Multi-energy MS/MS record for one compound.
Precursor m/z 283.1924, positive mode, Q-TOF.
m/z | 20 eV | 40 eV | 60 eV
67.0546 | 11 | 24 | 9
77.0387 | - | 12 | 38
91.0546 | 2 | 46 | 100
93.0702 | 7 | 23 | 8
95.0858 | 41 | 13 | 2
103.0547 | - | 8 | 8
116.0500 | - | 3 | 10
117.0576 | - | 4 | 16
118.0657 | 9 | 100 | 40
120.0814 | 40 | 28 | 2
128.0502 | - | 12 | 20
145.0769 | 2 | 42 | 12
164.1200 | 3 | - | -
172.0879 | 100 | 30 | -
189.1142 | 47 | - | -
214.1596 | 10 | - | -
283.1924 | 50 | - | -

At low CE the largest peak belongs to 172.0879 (C10H10N3+); by high CE, 91.0546 (C7H7+) is largest.
Adduct: [M+H]+
Fragments: 214.1596 C15H20N+, 189.1142 C10H13N4+, 172.0879 C10H10N3+, 120.0814 C8H10N+, 118.0657 C8H8N+, 117.0576 C8H7N+, 116.0500 C8H6N+, 95.0858 C7H11+
Formula: C17H22N4
Smiles: c1ncn(Cc2ccc(CNC3CC4(CCC4)C3)cc2)n1
